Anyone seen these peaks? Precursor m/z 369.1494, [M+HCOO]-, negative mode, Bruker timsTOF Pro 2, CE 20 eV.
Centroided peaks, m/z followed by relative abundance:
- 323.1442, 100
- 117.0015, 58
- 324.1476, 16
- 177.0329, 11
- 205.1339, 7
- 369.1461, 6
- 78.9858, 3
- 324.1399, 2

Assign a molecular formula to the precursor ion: C17H25N2O5S-
Give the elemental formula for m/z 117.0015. C4H5O2S-
Proposed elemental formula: C16H24N2O3S
Functional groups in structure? urea; benzene ring
Which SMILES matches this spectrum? Cc1cc(C)cc(CC(C)NC(=O)NC2CCS(=O)(=O)C2)c1
